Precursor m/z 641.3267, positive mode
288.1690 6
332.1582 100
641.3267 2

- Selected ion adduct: [2M+Na]+
- Monoisotopic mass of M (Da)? 309.1689
- State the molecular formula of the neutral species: C15H23N3O4
- Proposed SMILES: CCC1OCCCC1C(=O)N1CCC(c2n[nH]c(=O)o2)CC1
- Which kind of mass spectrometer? Bruker timsTOF Pro 2
- Energy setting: stepped 20/40/60 eV
- CCS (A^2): 233.3
